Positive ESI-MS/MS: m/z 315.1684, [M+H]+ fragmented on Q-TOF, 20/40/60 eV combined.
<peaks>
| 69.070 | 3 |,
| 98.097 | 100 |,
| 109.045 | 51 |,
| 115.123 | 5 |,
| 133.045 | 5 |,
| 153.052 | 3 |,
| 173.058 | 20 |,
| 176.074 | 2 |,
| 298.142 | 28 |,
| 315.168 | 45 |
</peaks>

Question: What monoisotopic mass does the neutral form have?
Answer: 314.1606
Question: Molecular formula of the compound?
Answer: C16H21F3N2O
Question: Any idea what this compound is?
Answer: 1-(4-amino-2-methylpiperidin-1-yl)-4,4,4-trifluoro-3-phenylbutan-1-one
Question: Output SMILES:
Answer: CC1CC(N)CCN1C(=O)CC(c1ccccc1)C(F)(F)F
